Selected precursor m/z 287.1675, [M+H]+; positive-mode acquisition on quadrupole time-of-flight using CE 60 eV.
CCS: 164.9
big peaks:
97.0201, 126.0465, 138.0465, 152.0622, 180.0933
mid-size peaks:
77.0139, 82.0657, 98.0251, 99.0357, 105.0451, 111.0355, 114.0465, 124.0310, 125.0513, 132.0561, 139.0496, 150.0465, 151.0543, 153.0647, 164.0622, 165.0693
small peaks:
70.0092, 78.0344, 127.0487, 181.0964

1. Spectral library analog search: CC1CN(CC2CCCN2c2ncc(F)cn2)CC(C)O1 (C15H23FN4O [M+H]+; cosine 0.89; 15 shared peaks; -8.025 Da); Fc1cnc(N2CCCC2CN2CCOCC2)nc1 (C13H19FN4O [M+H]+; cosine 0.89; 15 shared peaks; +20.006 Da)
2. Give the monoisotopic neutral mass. 286.1594
3. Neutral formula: C16H19FN4
4. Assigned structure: n1cnc(N2CCCC2CN(C)c2ccccc2)cc1F
